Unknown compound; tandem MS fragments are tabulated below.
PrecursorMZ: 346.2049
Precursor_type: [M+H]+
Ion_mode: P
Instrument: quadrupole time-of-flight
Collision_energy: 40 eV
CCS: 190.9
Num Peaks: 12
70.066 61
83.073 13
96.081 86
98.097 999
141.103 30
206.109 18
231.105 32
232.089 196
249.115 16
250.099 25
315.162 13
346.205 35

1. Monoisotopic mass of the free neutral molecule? 345.1965
2. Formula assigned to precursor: C18H25FN5O+
3. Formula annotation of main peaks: 232.089 C12H11FN3O+; 98.097 C6H12N+; 96.081 C6H10N+
4. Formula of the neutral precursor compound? C18H24FN5O
5. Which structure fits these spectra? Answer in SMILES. c1(F)ccccc1-n1nc(C(=O)NC2CCN(C)CC2)nc1CCC
